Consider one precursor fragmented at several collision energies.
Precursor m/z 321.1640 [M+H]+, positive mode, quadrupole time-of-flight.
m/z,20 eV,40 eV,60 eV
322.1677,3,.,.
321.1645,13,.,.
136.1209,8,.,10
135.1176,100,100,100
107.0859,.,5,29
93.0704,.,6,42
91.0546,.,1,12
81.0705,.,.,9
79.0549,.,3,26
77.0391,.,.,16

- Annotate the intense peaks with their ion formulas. 135.1176 C10H15+, 107.0859 C8H11+, 93.0704 C7H9+, 79.0549 C6H7+
- Molecular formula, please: C17H24N2O2S
- Compound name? 2-(adamantan-1-ylsulfanyl)-N-(5-methyl-1,2-oxazol-3-yl)propanamide
- Annotated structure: Cc1cc(NC(=O)C(C)SC23CC4CC(CC(C4)C2)C3)no1
